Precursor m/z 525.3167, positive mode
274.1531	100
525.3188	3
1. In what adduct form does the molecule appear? [2M+Na]+
2. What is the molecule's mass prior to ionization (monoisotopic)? 251.1634
3. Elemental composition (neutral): C13H21N3O2
4. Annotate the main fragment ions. 274.1531 C13H21N3NaO2+
5. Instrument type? Bruker timsTOF Pro 2
6. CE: 20 eV
7. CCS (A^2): 248.6
